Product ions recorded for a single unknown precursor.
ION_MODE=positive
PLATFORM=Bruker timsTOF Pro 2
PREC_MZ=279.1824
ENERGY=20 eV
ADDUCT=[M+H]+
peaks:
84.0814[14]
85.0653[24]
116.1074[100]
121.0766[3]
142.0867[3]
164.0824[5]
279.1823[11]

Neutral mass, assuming [M+H]+: 279.1824 - 1.0073 = 278.1751 Da.
The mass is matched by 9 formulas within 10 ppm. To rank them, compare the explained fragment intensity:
C11H23FN4O3 -1.1 ppm, 100%
C14H22N4O2 +3.0 ppm, 100%
C12H27N2O3P -2.9 ppm, 98%
Result: C14H22N4O2 (+3.0 ppm, RDBE 6). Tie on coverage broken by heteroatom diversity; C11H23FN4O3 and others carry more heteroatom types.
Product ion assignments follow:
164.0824 C8H10N3O+, loss of C6H13NO
121.0766 C7H9N2+, loss of C7H14N2O2
116.1074 C6H14NO+, loss of C8H9N3O
85.0653 C5H9O+, loss of C9H14N4O
84.0814 C5H10N+, loss of C9H13N3O2
Annotated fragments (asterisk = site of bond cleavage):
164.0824 *C(=O)NC1CCc2[nH]ncc2C1
121.0766 *C1CCc2[nH]ncc2C1
116.1074 *N(C)C1CC(OC)C1
85.0653 *C1CC(OC)C1
The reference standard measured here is 3-methyl-3-[(1s,3s)-3-methoxycyclobutyl]-1-(4,5,6,7-tetrahydro-1H-indazol-5-yl)urea, C14H22N4O2, C1C(OC)CC1N(C)C(=O)NC1CCc2[nH]ncc2C1.
The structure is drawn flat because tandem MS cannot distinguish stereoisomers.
